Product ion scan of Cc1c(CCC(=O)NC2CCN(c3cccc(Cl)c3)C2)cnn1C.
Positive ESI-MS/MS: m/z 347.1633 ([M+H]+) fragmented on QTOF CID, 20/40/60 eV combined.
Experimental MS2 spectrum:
347.164 999 C18H24ClN4O+
109.077 757 C6H9N2+
180.058 253 C10H11ClN+
197.085 100 C10H14ClN2+
151.088 91
138.011 45 C7H5ClN+
111.001 33 C6H4Cl+
CCS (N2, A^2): 178.4
